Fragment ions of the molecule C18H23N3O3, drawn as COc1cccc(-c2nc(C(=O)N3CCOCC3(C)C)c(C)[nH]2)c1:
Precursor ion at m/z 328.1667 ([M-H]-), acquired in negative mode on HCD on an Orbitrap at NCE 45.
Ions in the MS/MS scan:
ABUNDANT at m/z 187.0874 / 172.0640 / 328.1663 / 313.1428.
LESS ABUNDANT at m/z 256.1088 / 231.0772 / 186.0797 / 241.0855.
